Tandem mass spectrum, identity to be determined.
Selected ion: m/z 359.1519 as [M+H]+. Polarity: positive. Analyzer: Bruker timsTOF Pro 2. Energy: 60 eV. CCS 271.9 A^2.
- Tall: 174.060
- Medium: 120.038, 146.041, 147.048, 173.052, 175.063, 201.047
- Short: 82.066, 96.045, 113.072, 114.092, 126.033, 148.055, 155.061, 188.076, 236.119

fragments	201.047 C11H6FN2O+; 174.060 C10H7FN2+; 173.052 C10H6FN2+; 147.048 C9H6FN+; 146.041 C9H5FN+; 82.066 C5H8N+
formula	C18H19FN4O3
groups	amide; methoxy; benzene ring; pyrrolidine; pyrimidine; aryl fluoride
smiles	COCC1(C(N)=O)CCCN1C(=O)c1ccc(-c2cncnc2)cc1F
